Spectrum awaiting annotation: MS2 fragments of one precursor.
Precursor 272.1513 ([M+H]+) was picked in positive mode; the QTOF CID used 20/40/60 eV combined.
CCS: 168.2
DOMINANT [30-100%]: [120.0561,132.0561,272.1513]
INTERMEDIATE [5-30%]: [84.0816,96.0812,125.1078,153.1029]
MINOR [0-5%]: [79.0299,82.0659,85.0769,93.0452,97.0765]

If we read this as [M+H]+, the neutral should be 272.1513 - 1.0073 = 271.1440 Da.
Candidates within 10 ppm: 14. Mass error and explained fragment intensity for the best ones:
C6H19ClFN9 +1.6 ppm, 53%
C11H18FN5O2 -1.6 ppm, 51%
C14H17N5O +2.6 ppm, 100%
C12H22N3O2P -3.5 ppm, 51%
The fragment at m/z 125.1078 argues against C6H19ClFN9, since only C14H17N5O gives a fit, namely C7H13N2+.
The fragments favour C14H17N5O (+2.6 ppm; RDBE 9).
Annotated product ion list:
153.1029 C8H13N2O+, loss of C6H5N3
132.0561 C7H6N3+, loss of C7H12N2O
125.1078 C7H13N2+, loss of C7H5N3O
120.0561 C6H6N3+, loss of C8H12N2O
96.0812 C6H10N+, loss of C8H8N4O
93.0452 C5H5N2+, loss of C9H13N3O
84.0816 C5H10N+, loss of C9H8N4O
82.0659 C5H8N+, loss of C9H10N4O
79.0299 C4H3N2+, loss of C10H15N3O
Fragment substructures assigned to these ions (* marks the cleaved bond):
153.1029 *CN1CCN(C2CC2)C(=O)C1
132.0561 *Cc1cnc2cnccn12
120.0561 *c1cnc2cnccn12
84.0816 *CCN(*)C1CC1
Pretty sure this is O=C1CN(Cc2cnc3cnccn23)CCN1C1CC1 - formula checks out as C14H17N5O.
